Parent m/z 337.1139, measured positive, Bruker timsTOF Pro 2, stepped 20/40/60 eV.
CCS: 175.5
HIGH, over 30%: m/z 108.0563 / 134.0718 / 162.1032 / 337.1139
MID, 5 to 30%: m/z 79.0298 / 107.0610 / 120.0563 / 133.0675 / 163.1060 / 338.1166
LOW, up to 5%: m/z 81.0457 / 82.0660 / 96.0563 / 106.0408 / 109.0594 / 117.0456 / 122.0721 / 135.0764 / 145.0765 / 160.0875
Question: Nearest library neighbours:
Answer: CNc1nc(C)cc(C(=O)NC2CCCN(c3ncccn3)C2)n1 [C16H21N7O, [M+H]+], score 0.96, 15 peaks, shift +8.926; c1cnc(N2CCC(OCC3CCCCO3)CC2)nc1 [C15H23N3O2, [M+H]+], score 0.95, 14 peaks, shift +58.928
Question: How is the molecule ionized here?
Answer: [M+H]+
Question: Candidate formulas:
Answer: C9H16F4N4O5 (+2.8 ppm), C15H17FN4O2S (+3.0 ppm), C11H17FN4O7 (-4.5 ppm); 82 CHNOPSFCl formulas within 10 ppm
Question: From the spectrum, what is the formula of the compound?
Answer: C15H17FN4O2S
Question: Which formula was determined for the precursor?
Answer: C15H18FN4O2S+
Question: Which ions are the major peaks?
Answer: 160.0875 C9H10N3+; 134.0718 C7H8N3+; 82.0660 C5H8N+
Question: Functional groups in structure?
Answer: sulfonamide, benzene ring, piperidine, aryl fluoride
Question: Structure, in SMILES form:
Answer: O=S(=O)(NC1CCCN(c2cnccn2)C1)c1cccc(F)c1
